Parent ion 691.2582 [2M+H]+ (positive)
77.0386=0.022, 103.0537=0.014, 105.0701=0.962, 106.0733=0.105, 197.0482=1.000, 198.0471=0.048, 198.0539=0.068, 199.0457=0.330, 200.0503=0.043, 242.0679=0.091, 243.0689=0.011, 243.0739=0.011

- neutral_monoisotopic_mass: 345.1244
- Neutral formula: C18H20ClN3O2
- What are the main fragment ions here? 197.0482 C9H10ClN2O+; 105.0701 C8H9+
- Are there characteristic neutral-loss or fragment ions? 77.0386 = phenyl
- SMILES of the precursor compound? CC(=O)Nc1ccc(NCC(=O)NC(C)c2ccccc2)c(Cl)c1
- MS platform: Bruker timsTOF Pro 2
- Energy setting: 60 eV
- CCS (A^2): 254.7
